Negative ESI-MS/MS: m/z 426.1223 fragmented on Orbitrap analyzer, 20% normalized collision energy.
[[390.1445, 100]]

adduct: [M+Cl]-
candidate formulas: C22H21N3O4 (-0.8 ppm), C14H25N5O6S (+0.9 ppm), C13H27ClFN3O7 (+1.9 ppm), C23H22FN3S (+2.7 ppm), C19H28ClF2NOS (-4.9 ppm); 56 CHNOPSFCl formulas within 5 ppm
formula: C22H21N3O4
fragments: 390.1445 C22H20N3O4-
class: Diazanaphthalenes / Benzodiazines
smiles: C#Cc1cccc(Nc2ncnc3cc4c(cc23)OCCOCCOCCO4)c1
name: Icotinib
